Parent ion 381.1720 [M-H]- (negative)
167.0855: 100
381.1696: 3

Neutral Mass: 382.1794
Candidate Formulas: C24H22N4O (-0.2 ppm), C21H31FOS2 (-2.0 ppm), C11H26F4N6O2S (+4.9 ppm); 40 CHNOPSFCl formulas within 5 ppm
Formula: C24H22N4O
Smiles: O=C(NCCn1cc(-c2cccnc2)cn1)C(c1ccccc1)c1ccccc1
Instrument: Orbitrap ID-X
Collision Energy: NCE 15
